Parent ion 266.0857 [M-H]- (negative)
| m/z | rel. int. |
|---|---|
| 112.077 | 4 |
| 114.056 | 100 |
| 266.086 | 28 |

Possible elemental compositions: C13H17NO3S (+0.2 ppm), C8H12F3N5O2 (-5.0 ppm), C13H14FNO4 (+8.6 ppm), C11H14FN5S (-9.1 ppm), C9H17NO8 (-9.1 ppm); 19 CHNOPSFCl formulas within 10 ppm
From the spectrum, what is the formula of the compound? C13H17NO3S
Deduced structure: C(CCC(=O)N1CCCC1C(=O)O)c1cccs1
Record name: (2R)-1-[4-(thiophen-2-yl)butanoyl]pyrrolidine-2-carboxylic acid
Instrument: Bruker timsTOF Pro 2
Which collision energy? 20 eV
Collision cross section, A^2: 164.2
